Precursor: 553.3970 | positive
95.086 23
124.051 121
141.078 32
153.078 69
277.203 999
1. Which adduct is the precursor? [2M+H]+
2. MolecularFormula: C15H24N4O
3. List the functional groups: amide, pyrrolidine
4. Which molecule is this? 4-(2-cyclohexylpyrrolidine-1-carbonyl)-2-ethyl-2H-1,2,3-triazole
5. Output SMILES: CCn1ncc(C(=O)N2CCCC2C2CCCCC2)n1
6. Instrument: Bruker timsTOF Pro 2
7. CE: 20/40/60 eV combined
8. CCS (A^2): 235.8
